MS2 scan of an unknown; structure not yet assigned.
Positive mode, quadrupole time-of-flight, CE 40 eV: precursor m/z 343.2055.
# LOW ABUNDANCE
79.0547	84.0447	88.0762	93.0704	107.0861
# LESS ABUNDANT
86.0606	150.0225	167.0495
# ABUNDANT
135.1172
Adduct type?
[M+H]+
Which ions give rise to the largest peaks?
150.0225 C4H8NO3S+; 135.1172 C10H15+; 88.0762 C4H10NO+; 86.0606 C4H8NO+
What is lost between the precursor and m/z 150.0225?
C13H23N
Based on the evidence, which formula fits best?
C17H30N2O3S
Rings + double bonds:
4
Predicted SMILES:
CCC(NS(=O)(=O)N1CCOCC1)C12CC3CC(CC(C3)C1)C2
